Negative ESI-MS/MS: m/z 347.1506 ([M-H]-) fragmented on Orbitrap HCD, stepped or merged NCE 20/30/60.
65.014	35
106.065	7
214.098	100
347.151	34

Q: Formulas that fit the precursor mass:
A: C20H20N4O2 (-2.2 ppm), C11H22FN8O2P (-2.5 ppm), C13H25F4N2O2P (-3.2 ppm); 33 CHNOPSFCl formulas within 5 ppm
Q: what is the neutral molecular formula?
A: C20H20N4O2
Q: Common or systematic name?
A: 1-methyl-N~3~,N~5~-bis(4-methylphenyl)-1H-pyrazole-3,5-dicarboxamide
Q: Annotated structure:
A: Cc1ccc(NC(=O)c2cc(C(=O)Nc3ccc(C)cc3)n(C)n2)cc1
